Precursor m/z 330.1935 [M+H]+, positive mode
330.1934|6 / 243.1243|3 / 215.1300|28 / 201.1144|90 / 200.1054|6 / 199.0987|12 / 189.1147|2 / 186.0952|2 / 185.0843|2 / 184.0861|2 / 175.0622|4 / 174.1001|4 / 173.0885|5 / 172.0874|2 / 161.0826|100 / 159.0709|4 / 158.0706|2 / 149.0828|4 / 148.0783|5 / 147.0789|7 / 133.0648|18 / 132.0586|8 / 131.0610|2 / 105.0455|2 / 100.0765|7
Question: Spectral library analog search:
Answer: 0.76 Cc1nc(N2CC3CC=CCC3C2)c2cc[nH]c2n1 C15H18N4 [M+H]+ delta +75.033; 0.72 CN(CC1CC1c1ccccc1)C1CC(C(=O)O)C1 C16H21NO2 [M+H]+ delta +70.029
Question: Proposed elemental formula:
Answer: C17H23N5O2
Question: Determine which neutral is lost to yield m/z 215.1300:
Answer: C5H9NO2
Question: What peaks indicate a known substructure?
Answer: 100.0765 = methylene-morpholinium
Question: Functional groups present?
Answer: amide; pyridine; morpholine; pyrrolidine; pyrazole
Question: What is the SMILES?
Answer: CC1CN(c2ccnc3c2cnn3C)CC1C(=O)N1CCOCC1
Question: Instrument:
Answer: Bruker timsTOF Pro 2
Question: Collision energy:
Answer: 60 eV
Question: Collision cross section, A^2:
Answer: 182.3
